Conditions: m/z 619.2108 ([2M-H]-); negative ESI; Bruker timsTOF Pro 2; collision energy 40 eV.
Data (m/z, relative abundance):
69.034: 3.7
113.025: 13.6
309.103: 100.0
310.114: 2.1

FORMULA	C15H19ClN2O3
FRAGMENTS	113.025 C5H5O3-; 69.034 C4H5O-
SMILES	O=C(O)CCCC(=O)N1CCN(c2ccccc2Cl)CC1
